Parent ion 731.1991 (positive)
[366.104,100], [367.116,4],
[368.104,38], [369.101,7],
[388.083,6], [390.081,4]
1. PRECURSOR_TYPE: [2M+H]+
2. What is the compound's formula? C17H20ClN3O2S
3. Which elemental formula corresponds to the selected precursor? C34H41Cl2N6O4S2+
4. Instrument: Bruker timsTOF Pro 2
5. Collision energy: 20 eV
6. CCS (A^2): 249.6
